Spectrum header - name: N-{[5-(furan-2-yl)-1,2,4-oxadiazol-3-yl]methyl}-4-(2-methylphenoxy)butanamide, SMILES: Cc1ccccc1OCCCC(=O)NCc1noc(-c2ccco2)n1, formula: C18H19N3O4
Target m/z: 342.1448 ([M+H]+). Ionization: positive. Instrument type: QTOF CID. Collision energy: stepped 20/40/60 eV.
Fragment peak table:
mz           INTENSITY    assignment
======================================
91.055       0.07         C7H7+
95.013       0.16         C5H3O2+
98.060       0.36         C5H8NO+
121.065      0.14         C8H9O+
159.081      0.15         C11H11O+
166.062      0.06         C7H8N3O2+
177.091      0.25         C11H13O2+
234.088      1.00         C11H12N3O3+
Ion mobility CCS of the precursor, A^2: 181.1
